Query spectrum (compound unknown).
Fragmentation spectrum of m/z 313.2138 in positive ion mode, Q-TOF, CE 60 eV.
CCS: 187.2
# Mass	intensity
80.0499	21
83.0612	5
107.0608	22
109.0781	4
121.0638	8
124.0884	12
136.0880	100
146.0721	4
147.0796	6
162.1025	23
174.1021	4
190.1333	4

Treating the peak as [M+H]+ leaves a neutral of 313.2138 - 1.0073 = 312.2065 Da.
With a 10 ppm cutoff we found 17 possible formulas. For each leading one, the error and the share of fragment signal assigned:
C17H24N6 +0.9 ppm, 98%
C14H25FN6O -2.8 ppm, 96%
C16H29ClN4 -5.0 ppm, 79%
C14H28N6S -9.9 ppm, 94%
Fragment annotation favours C17H24N6, with a +0.9 ppm error and RDBE of 9.
Fragments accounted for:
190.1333 C11H16N3+, loss of C6H9N3
174.1021 C10H12N3+, loss of C7H13N3
162.1025 C9H12N3+, loss of C8H13N3
147.0796 C8H9N3+, loss of C9H16N3
136.0880 C7H10N3+, loss of C10H15N3
124.0884 C6H10N3+, loss of C11H15N3
121.0638 C6H7N3+, loss of C11H18N3
107.0608 C6H7N2+, loss of C11H18N4
80.0499 C5H6N+, loss of C12H19N5
Substructures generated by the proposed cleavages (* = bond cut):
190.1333 *C1CCN(c2cc(CC)ncn2)CC1
174.1021 *Cc1cc(N2CCC(*)CC2)ncn1
124.0884 *Nc1cc(C)nc(C)n1
121.0638 *Nc1cc(C)nc(C)n1
Hit: N-[1-(6-ethylpyrimidin-4-yl)piperidin-4-yl]-2,6-dimethylpyrimidin-4-amine, C17H24N6, CCc1cc(N2CCC(Nc3cc(C)nc(C)n3)CC2)ncn1
